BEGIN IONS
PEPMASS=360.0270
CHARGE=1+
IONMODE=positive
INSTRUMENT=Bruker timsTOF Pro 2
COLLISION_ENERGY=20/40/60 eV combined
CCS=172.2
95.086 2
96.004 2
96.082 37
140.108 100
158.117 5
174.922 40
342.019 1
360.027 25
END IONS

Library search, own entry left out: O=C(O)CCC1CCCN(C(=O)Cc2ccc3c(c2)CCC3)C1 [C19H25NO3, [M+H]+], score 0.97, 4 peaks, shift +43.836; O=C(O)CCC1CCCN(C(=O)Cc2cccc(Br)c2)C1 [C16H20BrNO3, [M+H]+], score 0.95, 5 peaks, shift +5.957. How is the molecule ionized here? [M+H]+. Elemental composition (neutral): C14H18BrNO3S. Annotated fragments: 174.922 C5H4BrS+; 140.108 C8H14NO+; 96.082 C6H10N+. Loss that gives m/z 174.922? C9H15NO3. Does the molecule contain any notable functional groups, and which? carboxylic acid, amide, piperidine, thiophene, aryl bromide. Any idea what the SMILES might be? O=C(O)CCC1CCCN(C(=O)Cc2ccc(Br)s2)C1. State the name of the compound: 3-{1-[2-(5-bromothiophen-2-yl)acetyl]piperidin-3-yl}propanoic acid.
